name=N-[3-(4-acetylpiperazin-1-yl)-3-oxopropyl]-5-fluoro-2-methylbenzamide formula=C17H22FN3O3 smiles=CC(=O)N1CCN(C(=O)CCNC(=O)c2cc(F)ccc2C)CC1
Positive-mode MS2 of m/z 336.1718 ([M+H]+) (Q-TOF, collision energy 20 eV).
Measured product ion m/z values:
- major (>30%): 129.103 [C6H13N2O+], 137.040 [C8H6FO+], 208.077 [C11H11FNO2+]
- moderate (5-30%): 166.067 [C9H9FNO+], 183.113, 336.172 [C17H23FN3O3+]
- minor (<5%): 87.092 [C4H11N2+], 137.108 [C8H13N2+], 204.081, 294.162 [C15H21FN3O2+]
